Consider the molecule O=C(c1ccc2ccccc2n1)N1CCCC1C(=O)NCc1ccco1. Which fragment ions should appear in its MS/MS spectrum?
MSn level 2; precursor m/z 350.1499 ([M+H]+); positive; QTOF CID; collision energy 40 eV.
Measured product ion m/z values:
81.0335 -- 14 C5H5O+
128.0499 -- 100 C9H6N+
156.0450 -- 28 C10H6NO+
225.1029 -- 25 C14H13N2O+
